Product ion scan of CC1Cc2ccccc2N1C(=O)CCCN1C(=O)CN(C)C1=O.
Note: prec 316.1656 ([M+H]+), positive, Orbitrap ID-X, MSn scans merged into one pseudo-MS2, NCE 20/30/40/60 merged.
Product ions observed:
above 30% of base peak at m/z 183.076 [C8H11N2O3+] / 155.081 [C7H11N2O2+] / 139.086 [C7H11N2O+] / 56.013 [C2H2NO+].
5-30% at m/z 134.096 [C9H12N+] / 82.065 [C5H8N+] / 99.055 [C4H7N2O+] / 106.065 [C7H8N+] / 316.165 [C17H22N3O3+] / 127.050 [C5H7N2O2+] / 70.065 [C4H8N+] / 44.049 [C2H6N+].
